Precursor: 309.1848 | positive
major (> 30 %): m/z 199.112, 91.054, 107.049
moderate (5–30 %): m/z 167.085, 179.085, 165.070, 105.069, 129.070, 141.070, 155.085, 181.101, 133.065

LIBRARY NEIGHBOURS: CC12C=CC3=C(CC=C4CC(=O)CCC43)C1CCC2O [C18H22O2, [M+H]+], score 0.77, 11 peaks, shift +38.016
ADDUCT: [M+H]+
FORMULA: C21H24O2
FRAGMENTS: 199.112 C14H15O+; 179.085 C14H11+; 167.085 C13H11+; 165.070 C13H9+; 129.070 C10H9+; 107.049 C7H7O+; 105.069 C8H9+; 91.054 C7H7+
GROUPS: ketone, alcohol, alkyne, steroid-type tetracycle
NAME: Gestrinone
SMILES: C1CC(=O)C=C2CCC3C(=C12)C=CC1(CC)C3CCC1(O)C#C
INSTRUMENT: Orbitrap ID-X
COLLISION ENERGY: 60% (normalized)
